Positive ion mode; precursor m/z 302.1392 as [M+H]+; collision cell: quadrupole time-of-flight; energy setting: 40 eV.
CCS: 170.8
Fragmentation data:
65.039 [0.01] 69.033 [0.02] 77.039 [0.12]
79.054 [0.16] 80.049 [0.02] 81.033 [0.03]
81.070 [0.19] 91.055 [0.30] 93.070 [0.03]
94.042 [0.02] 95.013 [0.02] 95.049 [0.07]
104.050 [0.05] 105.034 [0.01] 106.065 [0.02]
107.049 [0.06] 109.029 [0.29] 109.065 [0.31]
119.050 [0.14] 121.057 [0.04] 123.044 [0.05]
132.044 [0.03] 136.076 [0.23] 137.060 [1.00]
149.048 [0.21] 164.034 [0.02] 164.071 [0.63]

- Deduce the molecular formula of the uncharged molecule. C17H19NO4
- Deduced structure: COc1ccc2c(c1)N(C(=O)c1occc1C(C)C)CCO2
